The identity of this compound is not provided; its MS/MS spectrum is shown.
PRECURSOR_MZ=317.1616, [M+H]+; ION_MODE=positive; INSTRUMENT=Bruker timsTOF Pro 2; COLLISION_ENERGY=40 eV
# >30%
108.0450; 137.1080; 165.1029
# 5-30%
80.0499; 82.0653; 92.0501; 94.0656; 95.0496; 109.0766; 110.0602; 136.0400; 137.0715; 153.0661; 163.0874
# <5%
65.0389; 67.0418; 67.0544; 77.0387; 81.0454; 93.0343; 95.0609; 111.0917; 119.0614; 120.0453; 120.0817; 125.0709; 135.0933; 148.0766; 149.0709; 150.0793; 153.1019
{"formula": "C16H20N4O3", "smiles": "CCc1n[nH]c(=O)c(CNC(=O)c2cc(C)cc(O)n2)c1CC", "name": "N-[(5,6-diethyl-3-oxo-2,3-dihydropyridazin-4-yl)methyl]-6-hydroxy-4-methylpyridine-2-carboxamide"}
